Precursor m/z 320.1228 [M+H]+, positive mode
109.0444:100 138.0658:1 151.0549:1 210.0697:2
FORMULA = C16H18FN3OS
DIAGNOSTIC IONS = 109.0444 = fluorobenzyl
SMILES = Cc1cc(=O)n(Cc2cccc(F)c2)c(N2CCSCC2)n1
INSTRUMENT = Orbitrap ID-X
COLLISION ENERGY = NCE 45
